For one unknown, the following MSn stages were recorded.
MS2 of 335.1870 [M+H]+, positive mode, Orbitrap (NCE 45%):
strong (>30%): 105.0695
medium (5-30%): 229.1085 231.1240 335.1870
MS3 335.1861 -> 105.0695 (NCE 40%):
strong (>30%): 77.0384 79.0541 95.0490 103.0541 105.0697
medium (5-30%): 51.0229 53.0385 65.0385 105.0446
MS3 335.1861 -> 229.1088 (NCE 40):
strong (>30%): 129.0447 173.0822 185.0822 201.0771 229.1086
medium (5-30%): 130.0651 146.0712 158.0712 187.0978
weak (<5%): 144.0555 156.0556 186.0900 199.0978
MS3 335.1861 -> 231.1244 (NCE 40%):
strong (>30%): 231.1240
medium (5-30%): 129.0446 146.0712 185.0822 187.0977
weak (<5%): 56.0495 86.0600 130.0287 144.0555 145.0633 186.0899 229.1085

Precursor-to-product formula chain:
C20H23N4O+ -(C12H14N4O)-> C8H9+
C20H23N4O+ -(C8H10)-> C12H13N4O+
C20H23N4O+ -(C8H8)-> C12H15N4O+
Give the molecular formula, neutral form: C20H22N4O
Identify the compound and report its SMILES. Cc1ccc(CNc2nnc(N3CCOCC3)c3ccccc23)cc1
Identify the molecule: N-[(4-METHYLPHENYL)METHYL]-4-(MORPHOLIN-4-YL)PHTHALAZIN-1-AMINE
